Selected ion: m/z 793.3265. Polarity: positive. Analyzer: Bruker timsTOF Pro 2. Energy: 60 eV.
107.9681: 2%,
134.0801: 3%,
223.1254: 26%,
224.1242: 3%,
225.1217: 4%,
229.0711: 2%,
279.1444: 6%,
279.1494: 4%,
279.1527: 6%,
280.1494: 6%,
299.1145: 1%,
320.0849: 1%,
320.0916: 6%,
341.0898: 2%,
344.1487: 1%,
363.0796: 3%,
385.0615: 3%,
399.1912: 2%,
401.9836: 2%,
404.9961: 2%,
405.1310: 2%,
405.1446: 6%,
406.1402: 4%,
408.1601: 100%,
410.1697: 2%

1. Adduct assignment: [2M+Na]+
2. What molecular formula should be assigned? C22H24FNO4
3. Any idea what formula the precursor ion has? C44H48F2N2NaO8+
4. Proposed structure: CCOC(=O)C1CCN(C(=O)c2cccc(OCc3ccc(F)cc3)c2)CC1
5. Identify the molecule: ethyl 1-{3-[(4-fluorophenyl)methoxy]benzoyl}piperidine-4-carboxylate
